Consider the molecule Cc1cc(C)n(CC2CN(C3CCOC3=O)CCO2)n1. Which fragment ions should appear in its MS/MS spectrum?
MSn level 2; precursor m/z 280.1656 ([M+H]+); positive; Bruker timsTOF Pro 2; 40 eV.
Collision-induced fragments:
97.0767:5
99.0685:12
100.0400:18
100.0762:9
109.0767:18
112.0762:10
123.0925:5
128.0713:16
135.0924:46
140.0714:5
151.0875:8
153.1031:100
184.0974:8
208.1453:5
222.1611:6
280.1666:48
Collision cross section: 157.6
